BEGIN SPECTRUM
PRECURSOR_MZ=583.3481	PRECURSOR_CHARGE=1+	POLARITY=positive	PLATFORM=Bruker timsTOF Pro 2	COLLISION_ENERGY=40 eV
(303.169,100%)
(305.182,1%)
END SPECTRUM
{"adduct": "[2M+Na]+", "formula": "C15H24N2O3"}
